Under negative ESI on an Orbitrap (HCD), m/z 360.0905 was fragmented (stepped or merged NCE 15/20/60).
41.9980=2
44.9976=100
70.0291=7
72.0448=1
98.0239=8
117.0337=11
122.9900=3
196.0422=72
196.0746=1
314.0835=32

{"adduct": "[M+HCOO]-", "candidate_formulas": "C11H18N5O2PS (+1.3 ppm), C14H15F2NO5 (+1.5 ppm), C17H17NO3S (-2.0 ppm), C8H16F2N5O4P (+4.8 ppm), C12H20F3NOS2 (-4.9 ppm); 24 CHNOPSFCl formulas within 5 ppm", "formula": "C17H17NO3S", "fragments": "314.0835 C17H16NO3S-; 196.0422 C9H10NO2S-; 122.9900 C6H3OS-; 117.0337 C8H5O-; 98.0239 C4H4NO2-; 70.0291 C3H4NO-", "smiles": "CC(O)(CNC(=O)Cc1ccsc1)c1cc2ccccc2o1"}
